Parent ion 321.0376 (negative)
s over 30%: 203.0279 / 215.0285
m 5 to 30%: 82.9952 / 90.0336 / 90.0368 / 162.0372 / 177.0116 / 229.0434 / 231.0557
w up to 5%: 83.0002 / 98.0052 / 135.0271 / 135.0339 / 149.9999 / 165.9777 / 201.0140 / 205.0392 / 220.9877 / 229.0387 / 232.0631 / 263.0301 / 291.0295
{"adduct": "[M-H]-", "candidate_formulas": "C14H14N2O3S2 (+0.9 ppm), C8H11ClF4N4O3 (-2.2 ppm), C9H14F4N2O2S2 (+4.9 ppm); 99 CHNOPSFCl formulas within 10 ppm", "formula": "C14H14N2O3S2", "fragments": "203.0279 C10H7N2OS-, 177.0116 C8H5N2OS-, 82.9952 C4H3S-", "smiles": "s1c2c(c3c(=O)[nH]c(SC4CCOC4=O)nc13)CCCC2", "instrument": "Bruker timsTOF Pro 2", "collision_energy": "60 eV", "ccs": "174.8"}
